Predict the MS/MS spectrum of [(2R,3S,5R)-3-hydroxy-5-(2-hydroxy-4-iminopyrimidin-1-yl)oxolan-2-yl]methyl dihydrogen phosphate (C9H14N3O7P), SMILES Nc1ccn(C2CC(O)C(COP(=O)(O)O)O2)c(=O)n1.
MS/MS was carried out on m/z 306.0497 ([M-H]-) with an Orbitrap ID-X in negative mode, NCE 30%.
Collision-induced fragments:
Big peaks [over 30%]: [78.958 96.969 195.005]
Mid-size peaks [5 to 30%]: [110.035 176.995 306.049]
Small peaks [up to 5%]: [263.043]
